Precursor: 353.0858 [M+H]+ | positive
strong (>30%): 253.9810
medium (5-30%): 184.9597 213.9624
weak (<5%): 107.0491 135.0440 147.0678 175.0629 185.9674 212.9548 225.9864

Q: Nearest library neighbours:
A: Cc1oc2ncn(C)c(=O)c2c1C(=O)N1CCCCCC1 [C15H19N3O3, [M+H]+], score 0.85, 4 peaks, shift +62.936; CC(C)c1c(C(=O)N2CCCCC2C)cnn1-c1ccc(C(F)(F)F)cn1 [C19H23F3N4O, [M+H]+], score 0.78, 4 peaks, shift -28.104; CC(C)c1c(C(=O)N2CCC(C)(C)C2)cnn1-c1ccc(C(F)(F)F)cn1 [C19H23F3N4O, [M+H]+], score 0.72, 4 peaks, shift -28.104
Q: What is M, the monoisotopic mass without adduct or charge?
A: 352.0786
Q: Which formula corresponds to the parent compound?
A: C16H21BrN2O2
Q: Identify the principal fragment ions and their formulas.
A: 253.9810 C10H9BrNO2+; 213.9624 C8H7BrO2+; 184.9597 C7H6BrO+
Q: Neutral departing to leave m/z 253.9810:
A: C6H13N
Q: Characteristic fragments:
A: 107.0491 = hydroxybenzyl
Q: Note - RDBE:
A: 7
Q: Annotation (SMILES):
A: COc1cc(CNC2CCCCC2)cc(Br)c1OCC#N
Q: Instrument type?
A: Orbitrap ID-X
Q: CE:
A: 30% (normalized)
